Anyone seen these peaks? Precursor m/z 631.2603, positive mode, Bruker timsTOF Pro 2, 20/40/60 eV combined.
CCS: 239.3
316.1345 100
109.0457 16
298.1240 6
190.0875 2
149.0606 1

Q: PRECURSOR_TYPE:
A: [2M+H]+
Q: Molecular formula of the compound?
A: C18H18FNO3
Q: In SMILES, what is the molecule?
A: CN(Cc1ccccc1F)C(=O)CCc1ccc(C(=O)O)cc1
Q: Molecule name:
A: 4-(2-{[(2-fluorophenyl)methyl](methyl)carbamoyl}ethyl)benzoic acid
